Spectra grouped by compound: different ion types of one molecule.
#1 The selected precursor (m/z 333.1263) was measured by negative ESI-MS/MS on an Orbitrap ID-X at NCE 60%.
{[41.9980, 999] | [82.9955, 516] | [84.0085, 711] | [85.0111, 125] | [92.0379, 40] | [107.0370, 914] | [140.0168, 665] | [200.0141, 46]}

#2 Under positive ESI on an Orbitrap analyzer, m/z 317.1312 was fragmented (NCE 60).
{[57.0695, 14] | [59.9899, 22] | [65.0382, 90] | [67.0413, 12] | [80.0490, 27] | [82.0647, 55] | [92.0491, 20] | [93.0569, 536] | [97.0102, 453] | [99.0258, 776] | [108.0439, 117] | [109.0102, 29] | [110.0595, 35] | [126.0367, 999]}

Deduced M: 334.1336 from 333.1263 as [M-H]-, 334.1345 from 317.1312 as [M+H-H2O]+.
{"formula": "C17H22N2O3S", "fragments": "from the [M-H]- precursor, 140.0168 C6H6NOS-, 107.0370 C6H5NO-, 84.0085 C3H2NO2-, 82.9955 C4H3S-, 41.9980 CNO-", "smiles": "CCCCOc1ccc(NC(=O)NCC(O)c2cccs2)cc1"}
